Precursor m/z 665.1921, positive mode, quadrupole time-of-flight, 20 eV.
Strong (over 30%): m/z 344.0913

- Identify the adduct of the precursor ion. [2M+Na]+
- Calculate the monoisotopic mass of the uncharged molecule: 321.1013
- Based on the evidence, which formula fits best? C16H16FNO5
